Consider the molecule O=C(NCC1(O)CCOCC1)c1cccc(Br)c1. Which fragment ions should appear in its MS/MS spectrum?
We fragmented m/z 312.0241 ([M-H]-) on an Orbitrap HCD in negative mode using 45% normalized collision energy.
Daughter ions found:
TALL (>30%): 78.9182 [Br-] | MEDIUM (5-30%): 41.9980 [CNO-]	197.9550 [C7H5BrNO-]	312.0231 [C13H15BrNO3-] | SHORT (<5%): 211.9706 [C8H7BrNO-]
